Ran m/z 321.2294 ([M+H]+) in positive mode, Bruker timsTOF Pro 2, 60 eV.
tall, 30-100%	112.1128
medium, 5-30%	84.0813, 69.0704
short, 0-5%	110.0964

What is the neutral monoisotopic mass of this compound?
320.2212
Looking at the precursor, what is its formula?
C17H29N4O2+
Major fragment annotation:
112.1128 C7H14N+; 84.0813 C5H10N+; 69.0704 C5H9+
What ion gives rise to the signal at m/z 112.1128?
C7H14N+
Assign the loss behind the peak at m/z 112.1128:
C10H15N3O2
Which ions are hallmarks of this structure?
84.0813 = tetrahydropyridinium (piperidine type)
Formula:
C17H28N4O2
DBE:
6
What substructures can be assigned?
amide, alcohol, tertiary amine, piperidine, pyrazole
Report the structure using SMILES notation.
O=C(NC1CCC(O)CC1)c1cnn(CCN2CCCCC2)c1
